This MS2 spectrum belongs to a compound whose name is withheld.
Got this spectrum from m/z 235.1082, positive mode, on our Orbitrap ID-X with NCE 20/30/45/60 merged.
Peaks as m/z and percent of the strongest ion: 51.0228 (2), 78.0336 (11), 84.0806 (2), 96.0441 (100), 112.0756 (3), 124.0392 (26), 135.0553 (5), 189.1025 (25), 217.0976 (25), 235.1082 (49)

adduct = [M+H]+
formula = C12H14N2O3
smiles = O=C(O)C1CCN(C(=O)c2ccccn2)CC1
